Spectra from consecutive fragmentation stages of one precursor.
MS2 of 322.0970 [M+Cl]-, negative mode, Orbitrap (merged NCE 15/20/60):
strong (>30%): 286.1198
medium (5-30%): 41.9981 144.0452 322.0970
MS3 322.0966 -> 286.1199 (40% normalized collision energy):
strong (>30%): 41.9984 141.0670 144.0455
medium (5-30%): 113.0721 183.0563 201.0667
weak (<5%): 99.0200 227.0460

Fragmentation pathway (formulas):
C15H17ClN3O3- -(ClH)-> C15H16N3O3-
Q: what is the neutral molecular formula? C15H17N3O3. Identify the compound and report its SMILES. CC(C)NC(=O)CNC(=O)c1ccnc(-c2ccco2)c1.
